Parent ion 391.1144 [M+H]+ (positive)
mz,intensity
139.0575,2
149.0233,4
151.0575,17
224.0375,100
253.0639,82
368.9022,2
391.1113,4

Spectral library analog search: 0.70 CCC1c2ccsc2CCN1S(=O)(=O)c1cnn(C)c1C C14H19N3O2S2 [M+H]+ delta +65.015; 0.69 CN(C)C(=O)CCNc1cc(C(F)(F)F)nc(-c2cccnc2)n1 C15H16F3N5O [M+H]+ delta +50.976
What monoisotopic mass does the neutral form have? 390.1072
Give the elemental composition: C19H22N2O3S2
Substructure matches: lactam, sulfonamide, benzene ring, thiophene
What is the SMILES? O=C1CCCN1c1ccc(S(=O)(=O)NCc2csc3c2CCCC3)cc1
What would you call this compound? 4-(2-oxopyrrolidin-1-yl)-N-(4,5,6,7-tetrahydro-1-benzothiophen-3-ylmethyl)benzenesulfonamide
MS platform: Orbitrap ID-X
CE: NCE 15%
